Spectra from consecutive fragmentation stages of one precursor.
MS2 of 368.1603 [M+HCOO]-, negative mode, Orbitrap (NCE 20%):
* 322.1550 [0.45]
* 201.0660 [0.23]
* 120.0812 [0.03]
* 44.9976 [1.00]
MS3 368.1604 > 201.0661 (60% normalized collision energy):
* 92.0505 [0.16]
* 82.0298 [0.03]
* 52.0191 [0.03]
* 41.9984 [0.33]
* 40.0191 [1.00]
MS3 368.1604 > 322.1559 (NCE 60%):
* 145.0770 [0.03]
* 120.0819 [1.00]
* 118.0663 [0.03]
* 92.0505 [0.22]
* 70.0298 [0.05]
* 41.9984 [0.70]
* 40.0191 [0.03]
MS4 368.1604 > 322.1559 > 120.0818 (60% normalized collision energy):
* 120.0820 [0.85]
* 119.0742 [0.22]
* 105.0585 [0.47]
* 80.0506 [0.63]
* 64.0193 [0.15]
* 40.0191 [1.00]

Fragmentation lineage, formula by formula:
C20H22N3O4- -(C9H13NO2)-> C11H9N2O2-
C20H22N3O4- -(CH2O2)-> C19H20N3O2- -(C11H10N2O2)-> C8H10N-
formula: C19H21N3O2
smiles: Cc1cc(C)cc(NC(=O)NC2CCN(c3ccccc3)C2=O)c1
name: 1-(3,5-DIMETHYLPHENYL)-3-(2-OXO-1-PHENYLPYRROLIDIN-3-YL)UREA
